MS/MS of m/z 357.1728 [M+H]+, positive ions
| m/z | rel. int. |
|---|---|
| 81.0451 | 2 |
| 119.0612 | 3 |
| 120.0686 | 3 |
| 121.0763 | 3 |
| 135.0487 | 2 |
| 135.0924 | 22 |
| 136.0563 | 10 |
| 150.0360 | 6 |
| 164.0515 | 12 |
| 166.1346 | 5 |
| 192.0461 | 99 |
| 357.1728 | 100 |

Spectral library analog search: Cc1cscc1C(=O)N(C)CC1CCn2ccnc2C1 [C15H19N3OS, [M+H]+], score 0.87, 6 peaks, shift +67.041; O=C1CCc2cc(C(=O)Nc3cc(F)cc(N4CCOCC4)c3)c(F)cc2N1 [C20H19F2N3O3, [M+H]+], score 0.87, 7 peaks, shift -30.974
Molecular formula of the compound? C19H21FN4O2
Annotated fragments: 192.0461 C10H7FNO2+, 164.0515 C9H7FNO+, 150.0360 C8H5FNO+, 136.0563 C8H7FN+
Annotated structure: CN(CC1CCc2nccn2C1)C(=O)c1cc2c(cc1F)NC(=O)CC2
MS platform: Bruker timsTOF Pro 2
Collision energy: stepped 20/40/60 eV
Collision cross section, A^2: 188.6
